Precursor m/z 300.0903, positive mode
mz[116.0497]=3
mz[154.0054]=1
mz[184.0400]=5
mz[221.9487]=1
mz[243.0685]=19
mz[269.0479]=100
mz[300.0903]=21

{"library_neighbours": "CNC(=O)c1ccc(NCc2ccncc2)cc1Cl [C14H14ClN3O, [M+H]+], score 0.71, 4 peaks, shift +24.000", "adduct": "[M+H]+", "formula": "C16H14ClN3O", "fragments": "269.0479 C15H10ClN2O+, 243.0685 C14H12ClN2+, 184.0400 C8H9ClN2O+, 116.0497 C8H6N+", "smiles": "CNC(=O)c1cc(Cl)ccc1NCc1ccc(C#N)cc1", "instrument": "Orbitrap ID-X", "collision_energy": "NCE 15"}
